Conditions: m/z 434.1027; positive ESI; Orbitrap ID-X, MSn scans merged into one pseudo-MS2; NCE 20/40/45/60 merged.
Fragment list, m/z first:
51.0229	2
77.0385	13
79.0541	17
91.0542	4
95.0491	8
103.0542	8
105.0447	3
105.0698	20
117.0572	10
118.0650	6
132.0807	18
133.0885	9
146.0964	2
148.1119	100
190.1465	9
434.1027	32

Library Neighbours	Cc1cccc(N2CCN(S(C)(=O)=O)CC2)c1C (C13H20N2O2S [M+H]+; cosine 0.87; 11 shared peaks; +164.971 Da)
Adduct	[M+H]+
Neutral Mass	433.0952
Formula	C20H23N3O2S3
Precursor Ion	C20H24N3O2S3+
Fragments	148.1119 C10H14N+, 132.0807 C9H10N+, 117.0572 C8H7N+, 105.0698 C8H9+, 77.0385 C6H5+
Diagnostic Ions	77.0385 = phenyl
Groups	aniline nitrogen; sulfonamide; benzene ring; piperazine; thiophene; thiazole
Smiles	Cc1csc(-c2csc(S(=O)(=O)N3CCN(c4cccc(C)c4C)CC3)c2)n1
Name	1-(2,3-DIMETHYLPHENYL)-4-{[4-(4-METHYL-1,3-THIAZOL-2-YL)THIOPHEN-2-YL]SULFONYL}PIPERAZINE
